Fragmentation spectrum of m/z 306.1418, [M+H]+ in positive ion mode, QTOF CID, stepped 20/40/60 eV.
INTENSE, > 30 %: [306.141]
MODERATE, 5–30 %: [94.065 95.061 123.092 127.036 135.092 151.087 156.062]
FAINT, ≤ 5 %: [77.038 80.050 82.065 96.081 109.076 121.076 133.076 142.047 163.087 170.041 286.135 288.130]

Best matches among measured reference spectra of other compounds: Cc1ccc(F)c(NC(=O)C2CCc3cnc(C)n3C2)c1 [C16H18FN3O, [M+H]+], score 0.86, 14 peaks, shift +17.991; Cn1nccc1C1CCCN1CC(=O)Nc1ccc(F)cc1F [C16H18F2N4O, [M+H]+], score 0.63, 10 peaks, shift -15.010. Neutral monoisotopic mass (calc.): 305.1340. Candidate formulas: C18H21ClFN (-0.4 ppm), C11H15N9O2 (-1.1 ppm), C16H17F2N3O (+1.8 ppm), C9H20N7O3P (-6.6 ppm), C12H23ClF3NO2 (-7.9 ppm); 26 CHNOPSFCl formulas within 10 ppm. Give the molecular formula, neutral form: C16H17F2N3O. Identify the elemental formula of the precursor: C16H18F2N3O+. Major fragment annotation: 156.062 C8H8F2N+; 135.092 C8H11N2+; 95.061 C5H7N2+. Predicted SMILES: FC(F)c1cccc(NC(=O)C2CCc3cnc(C)n3C2)c1.
